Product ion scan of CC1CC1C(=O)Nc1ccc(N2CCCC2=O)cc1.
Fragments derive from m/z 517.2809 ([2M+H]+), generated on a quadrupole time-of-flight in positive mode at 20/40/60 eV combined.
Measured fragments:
**Intense (>30%)** 259.1446
**Moderate (5-30%)** 175.0872,177.1029
**Faint (<5%)** 83.0492
CCS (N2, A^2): 225.5
